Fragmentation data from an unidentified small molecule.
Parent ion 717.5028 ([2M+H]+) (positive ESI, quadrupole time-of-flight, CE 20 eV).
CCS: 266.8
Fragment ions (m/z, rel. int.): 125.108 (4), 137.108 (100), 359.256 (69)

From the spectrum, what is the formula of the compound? C19H30N6O. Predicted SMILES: CCn1nc(C)c(CNCC2CCC(=O)N(C)C2c2cnn(C)c2)c1C.
